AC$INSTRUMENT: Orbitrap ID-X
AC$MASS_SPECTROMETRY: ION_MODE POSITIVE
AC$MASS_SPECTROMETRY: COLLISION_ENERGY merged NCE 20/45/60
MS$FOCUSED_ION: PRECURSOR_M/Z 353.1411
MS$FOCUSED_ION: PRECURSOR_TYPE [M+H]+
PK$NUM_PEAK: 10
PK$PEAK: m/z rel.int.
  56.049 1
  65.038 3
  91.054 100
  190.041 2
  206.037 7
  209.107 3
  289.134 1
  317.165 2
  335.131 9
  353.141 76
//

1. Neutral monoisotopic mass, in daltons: 352.1342
2. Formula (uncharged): C21H21ClN2O
3. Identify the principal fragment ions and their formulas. 335.131 C21H20ClN2+; 206.037 C11H9ClNO+; 91.054 C7H7+
4. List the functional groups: alcohol; tertiary amine; benzene ring; pyridine; piperidine; aryl chloride
5. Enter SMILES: OC1(c2cc3ccccc3nc2Cl)CCN(Cc2ccccc2)CC1
